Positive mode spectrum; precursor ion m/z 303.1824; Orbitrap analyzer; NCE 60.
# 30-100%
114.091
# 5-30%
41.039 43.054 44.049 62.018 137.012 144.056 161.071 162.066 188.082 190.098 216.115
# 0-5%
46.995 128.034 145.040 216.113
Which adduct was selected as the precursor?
[M+H]+
Neutral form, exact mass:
302.1743
Any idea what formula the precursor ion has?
C16H23N4O2+
Product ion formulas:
188.082 C10H10N3O+, 162.066 C8H8N3O+, 114.091 C6H12NO+, 44.049 C2H6N+, 43.054 C3H7+
Peak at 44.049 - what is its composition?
C2H6N+
From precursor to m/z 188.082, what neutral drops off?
C6H13NO
What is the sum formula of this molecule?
C16H22N4O2
Ring/double-bond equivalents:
8
Which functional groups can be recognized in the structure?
amide; aniline nitrogen; benzene ring
Tentative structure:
CCn1c(=O)c(NCCNC(=O)C(C)C)nc2ccccc21
